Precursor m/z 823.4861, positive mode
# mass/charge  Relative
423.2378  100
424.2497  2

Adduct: [2M+Na]+
Neutral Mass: 400.2474
Formula: C22H32N4O3
Instrument: Bruker timsTOF Pro 2
Collision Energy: 20/40/60 eV combined
Ccs: 291.2
